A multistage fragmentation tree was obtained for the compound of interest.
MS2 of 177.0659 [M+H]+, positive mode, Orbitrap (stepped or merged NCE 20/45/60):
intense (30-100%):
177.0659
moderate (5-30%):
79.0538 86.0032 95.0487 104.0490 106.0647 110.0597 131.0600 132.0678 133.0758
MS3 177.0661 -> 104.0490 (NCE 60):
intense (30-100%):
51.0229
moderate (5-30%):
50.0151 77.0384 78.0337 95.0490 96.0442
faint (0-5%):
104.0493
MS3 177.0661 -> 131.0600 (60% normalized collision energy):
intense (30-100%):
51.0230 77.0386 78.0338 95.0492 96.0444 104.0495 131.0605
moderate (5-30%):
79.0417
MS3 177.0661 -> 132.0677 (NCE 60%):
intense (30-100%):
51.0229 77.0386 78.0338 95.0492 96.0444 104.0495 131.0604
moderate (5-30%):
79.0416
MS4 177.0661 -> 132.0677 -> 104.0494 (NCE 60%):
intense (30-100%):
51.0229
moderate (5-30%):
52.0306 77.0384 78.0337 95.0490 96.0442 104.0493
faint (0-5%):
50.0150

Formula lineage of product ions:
C9H9N2O2+ -(CH2O2)-> C8H7N2+
C9H9N2O2+ -(CHO2)-> C8H8N2+ -(CH2N)-> C7H6N+
1. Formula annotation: C9H8N2O2
2. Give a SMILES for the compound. n12cccc(C)c1c(C(=O)O)cn2
